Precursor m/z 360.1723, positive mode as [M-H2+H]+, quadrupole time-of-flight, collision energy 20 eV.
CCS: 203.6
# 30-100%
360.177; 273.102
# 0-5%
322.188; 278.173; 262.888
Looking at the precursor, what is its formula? C22H22N3O2+
What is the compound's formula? C22H23N3O2
Sum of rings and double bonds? 13
Top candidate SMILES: Cc1ccc(C(=O)N2CCOCC2)cc1NCc1cnc2ccccc2c1
Exam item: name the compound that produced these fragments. 2-methyl-5-(morpholine-4-carbonyl)-N-[(quinolin-3-yl)methyl]aniline
